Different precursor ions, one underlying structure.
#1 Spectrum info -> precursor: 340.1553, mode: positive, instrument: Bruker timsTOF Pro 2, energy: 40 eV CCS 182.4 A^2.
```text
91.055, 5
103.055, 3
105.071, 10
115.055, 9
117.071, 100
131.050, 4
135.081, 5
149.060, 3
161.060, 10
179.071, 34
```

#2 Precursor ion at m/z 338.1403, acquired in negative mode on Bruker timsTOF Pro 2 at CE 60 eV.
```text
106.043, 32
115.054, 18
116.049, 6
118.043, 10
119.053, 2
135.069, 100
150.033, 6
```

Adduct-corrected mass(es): 339.1480 from 340.1553 as [M+H]+; 339.1476 from 338.1403 as [M-H]-.
Formula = C20H21NO4
Fragments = from the [M-H]- precursor, 135.069 C8H9NO-, 118.043 C8H6O-, 106.043 C7H6O-
Smiles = COc1cc(C(=O)O)ccc1CCNC(=O)C1CCc2ccccc21
